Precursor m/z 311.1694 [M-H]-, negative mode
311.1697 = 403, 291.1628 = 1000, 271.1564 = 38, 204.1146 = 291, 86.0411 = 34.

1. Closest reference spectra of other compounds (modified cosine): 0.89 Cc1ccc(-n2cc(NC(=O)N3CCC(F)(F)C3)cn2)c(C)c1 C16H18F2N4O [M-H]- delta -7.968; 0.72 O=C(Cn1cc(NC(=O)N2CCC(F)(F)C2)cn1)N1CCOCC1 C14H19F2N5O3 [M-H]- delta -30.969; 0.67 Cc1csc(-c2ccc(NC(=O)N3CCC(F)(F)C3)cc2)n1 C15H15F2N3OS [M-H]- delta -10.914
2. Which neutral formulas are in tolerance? C15H22F2N4O (+1.6 ppm), C15H30F2S2 (+3.1 ppm), C8H19F3N10 (+6.6 ppm); 24 CHNOPSFCl formulas within 10 ppm
3. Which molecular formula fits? C15H22F2N4O
4. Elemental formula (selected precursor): C15H21F2N4O-
5. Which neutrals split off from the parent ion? FH (hydrogen fluoride) to 291.1628
6. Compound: N-(3-cyclohexyl-1-methyl-1H-pyrazol-4-yl)-3,3-difluoropyrrolidine-1-carboxamide
7. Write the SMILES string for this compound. c1(NC(=O)N2CCC(F)(F)C2)cn(C)nc1C1CCCCC1
8. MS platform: Bruker timsTOF Pro 2
9. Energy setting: 20 eV
10. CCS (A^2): 178.7
